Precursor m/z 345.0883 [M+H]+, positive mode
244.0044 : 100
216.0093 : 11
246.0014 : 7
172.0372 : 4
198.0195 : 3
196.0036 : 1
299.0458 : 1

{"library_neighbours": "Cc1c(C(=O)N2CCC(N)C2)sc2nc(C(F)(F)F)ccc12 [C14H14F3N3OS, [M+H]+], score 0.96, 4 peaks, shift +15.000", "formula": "C15H15F3N2O2S", "fragments": "244.0044 C10H5F3NOS+; 216.0093 C9H5F3NS+", "smiles": "Cc1c(C(=O)NCC2(O)CCC2)sc2nc(C(F)(F)F)ccc12", "instrument": "Bruker timsTOF Pro 2", "collision_energy": "40 eV", "ccs": "179.1"}
